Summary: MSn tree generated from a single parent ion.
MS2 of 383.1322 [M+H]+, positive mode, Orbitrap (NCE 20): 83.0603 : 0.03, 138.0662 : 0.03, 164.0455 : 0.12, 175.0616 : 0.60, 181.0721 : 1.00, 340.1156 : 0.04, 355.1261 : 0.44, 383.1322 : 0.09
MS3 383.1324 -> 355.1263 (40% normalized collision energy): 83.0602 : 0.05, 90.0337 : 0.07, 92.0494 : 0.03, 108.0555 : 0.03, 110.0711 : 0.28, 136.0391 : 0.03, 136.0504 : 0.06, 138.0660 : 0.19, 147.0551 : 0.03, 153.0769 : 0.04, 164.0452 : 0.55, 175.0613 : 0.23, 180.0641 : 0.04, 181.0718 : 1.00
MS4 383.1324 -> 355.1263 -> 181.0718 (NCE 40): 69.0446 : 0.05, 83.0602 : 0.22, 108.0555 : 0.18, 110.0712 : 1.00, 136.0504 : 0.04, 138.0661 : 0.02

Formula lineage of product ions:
C15H15N10O3+ -(N2)-> C15H15N8O3+ -(C8H6N4O)-> C7H9N4O2+
Anyone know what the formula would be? C15H14N10O3. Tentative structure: Cn1ccnc1C1(CNC(=O)c2ccc(-c3nn[nH]n3)cn2)NC(=O)NC1=O.
